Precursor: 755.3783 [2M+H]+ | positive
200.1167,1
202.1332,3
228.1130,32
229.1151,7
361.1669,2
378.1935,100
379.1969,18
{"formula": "C21H23N5O2", "groups": "amide; urea; benzene ring; piperidine; imidazole", "smiles": "NC(=O)c1ccc(CNC(=O)N2CCC(c3nc4ccccc4[nH]3)CC2)cc1", "instrument": "Bruker timsTOF Pro 2", "collision_energy": "20/40/60 eV combined", "ccs": "257.0"}
